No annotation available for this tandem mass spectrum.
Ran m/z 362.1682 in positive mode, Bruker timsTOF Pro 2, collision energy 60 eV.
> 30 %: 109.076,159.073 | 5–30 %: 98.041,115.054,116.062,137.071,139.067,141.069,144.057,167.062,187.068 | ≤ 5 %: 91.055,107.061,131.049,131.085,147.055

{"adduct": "[M+H]+", "formula": "C19H21F2N3O2", "smiles": "C1=C(c2ccc(O)cc2)CCN(C(=O)Cc2c(C)nn(C(F)F)c2C)C1"}
